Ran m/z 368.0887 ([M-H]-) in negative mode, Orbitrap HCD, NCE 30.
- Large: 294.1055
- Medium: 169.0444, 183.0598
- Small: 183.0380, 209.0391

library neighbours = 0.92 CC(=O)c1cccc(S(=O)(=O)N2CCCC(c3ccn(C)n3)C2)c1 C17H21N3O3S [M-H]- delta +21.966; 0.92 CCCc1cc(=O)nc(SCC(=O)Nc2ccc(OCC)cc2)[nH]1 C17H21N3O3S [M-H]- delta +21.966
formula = C16H17F2N3O3S
precursor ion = C16H16F2N3O3S-
class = Anilides
name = MMP-9-IN-1
smiles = FC(F)Oc1ccc(NC(=O)CSc2nc(CCC)cc(=O)[nH]2)cc1
